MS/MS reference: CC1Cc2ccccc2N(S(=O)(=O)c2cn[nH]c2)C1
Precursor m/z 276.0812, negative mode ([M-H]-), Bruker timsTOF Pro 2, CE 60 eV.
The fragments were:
66.023|100 82.017|19 82.020|6 129.984|11
129.990|4
